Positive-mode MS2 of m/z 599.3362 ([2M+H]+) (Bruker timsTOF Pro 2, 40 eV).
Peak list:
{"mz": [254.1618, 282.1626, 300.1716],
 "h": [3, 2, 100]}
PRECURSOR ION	C34H43N6O4+
FRAGMENTS	300.1716 C17H22N3O2+
FORMULA	C17H21N3O2
RDBE	9
SMILES	Cn1c(C2CC2)nc2cc(NC(=O)C3(O)CCCC3)ccc21
